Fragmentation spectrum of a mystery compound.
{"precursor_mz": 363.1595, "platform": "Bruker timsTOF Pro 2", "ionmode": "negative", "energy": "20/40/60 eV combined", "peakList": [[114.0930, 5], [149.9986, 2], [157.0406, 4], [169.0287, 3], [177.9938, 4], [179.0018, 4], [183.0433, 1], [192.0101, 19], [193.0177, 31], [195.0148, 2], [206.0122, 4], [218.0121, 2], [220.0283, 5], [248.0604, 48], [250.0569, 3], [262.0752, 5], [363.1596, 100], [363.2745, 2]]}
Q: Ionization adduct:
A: [M-H]-
Q: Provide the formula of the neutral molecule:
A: C18H25ClN4O2
Q: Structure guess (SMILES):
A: CCCN(CC(=O)NCC(C)C)Cc1nc2cc(Cl)ccc2c(=O)[nH]1
